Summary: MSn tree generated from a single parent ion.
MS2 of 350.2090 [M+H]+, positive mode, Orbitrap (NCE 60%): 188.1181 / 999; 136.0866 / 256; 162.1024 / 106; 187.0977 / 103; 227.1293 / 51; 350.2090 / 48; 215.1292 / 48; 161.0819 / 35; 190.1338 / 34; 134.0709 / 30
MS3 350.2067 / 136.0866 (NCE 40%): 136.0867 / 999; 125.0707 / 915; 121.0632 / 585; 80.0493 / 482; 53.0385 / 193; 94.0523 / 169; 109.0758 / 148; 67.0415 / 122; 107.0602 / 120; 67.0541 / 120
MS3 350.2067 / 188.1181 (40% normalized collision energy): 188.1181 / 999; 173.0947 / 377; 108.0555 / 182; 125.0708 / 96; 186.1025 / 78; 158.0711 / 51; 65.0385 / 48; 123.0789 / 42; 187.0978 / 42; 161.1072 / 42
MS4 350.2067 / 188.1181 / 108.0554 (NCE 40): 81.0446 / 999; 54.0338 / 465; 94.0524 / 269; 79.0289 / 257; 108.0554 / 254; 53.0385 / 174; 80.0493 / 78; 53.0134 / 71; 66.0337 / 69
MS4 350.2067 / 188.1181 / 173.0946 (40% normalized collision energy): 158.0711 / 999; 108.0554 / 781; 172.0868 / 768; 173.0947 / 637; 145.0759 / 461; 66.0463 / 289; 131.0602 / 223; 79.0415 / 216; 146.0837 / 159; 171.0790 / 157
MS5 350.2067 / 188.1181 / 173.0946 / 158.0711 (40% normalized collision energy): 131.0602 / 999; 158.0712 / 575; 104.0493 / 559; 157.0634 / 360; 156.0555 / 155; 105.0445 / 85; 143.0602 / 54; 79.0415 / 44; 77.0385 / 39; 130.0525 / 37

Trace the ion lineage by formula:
C19H24N7+, minus C12H14N4 gives C7H10N3+
C19H24N7+, minus C8H10N4 gives C11H14N3+, minus C6H8 gives C5H6N3+
C19H24N7+, minus C8H10N4 gives C11H14N3+, minus CH3 gives C10H11N3+, minus CH3 gives C9H8N3+
1. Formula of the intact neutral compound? C19H23N7
2. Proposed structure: CCc1cnc(N2CCC(c3nnc4ccc(C5CC5)nn34)CC2)nc1
